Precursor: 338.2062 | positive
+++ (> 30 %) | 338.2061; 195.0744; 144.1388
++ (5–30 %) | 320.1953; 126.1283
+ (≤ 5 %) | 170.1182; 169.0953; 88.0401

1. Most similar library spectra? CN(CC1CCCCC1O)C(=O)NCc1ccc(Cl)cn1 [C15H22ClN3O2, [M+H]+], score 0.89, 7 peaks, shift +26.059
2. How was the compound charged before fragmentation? [M+H]+
3. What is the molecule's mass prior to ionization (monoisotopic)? 337.1977
4. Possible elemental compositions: C15H26F3N3O2 (+3.6 ppm), C18H23N7 (-7.6 ppm), C8H23F4N9O (+8.2 ppm); 24 CHNOPSFCl formulas within 10 ppm
5. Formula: C15H26F3N3O2
6. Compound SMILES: N(C(=O)N(C)CC1CCCCC1O)C1CCN(CC(F)(F)F)C1
7. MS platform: Bruker timsTOF Pro 2
8. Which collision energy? 20 eV
9. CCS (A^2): 176.6
